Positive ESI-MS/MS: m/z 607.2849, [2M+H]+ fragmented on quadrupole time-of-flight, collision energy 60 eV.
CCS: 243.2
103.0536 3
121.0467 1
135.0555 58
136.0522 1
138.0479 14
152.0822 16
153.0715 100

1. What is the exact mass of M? 303.1383
2. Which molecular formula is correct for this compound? C16H18FN3O2
3. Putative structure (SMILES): COc1ccc(F)cc1C(C)NC(=O)c1cc2n(n1)CCC2
